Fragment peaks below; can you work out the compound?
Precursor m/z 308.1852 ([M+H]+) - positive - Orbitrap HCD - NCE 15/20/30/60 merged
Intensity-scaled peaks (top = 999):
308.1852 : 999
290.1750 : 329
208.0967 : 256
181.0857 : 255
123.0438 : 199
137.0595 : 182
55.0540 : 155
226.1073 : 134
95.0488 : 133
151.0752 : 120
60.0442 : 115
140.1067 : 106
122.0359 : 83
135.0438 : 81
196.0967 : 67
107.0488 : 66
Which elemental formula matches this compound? C17H25NO4
Give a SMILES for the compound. C1CCC(NC(=O)COc2ccc(CO)cc2OCC)CC1
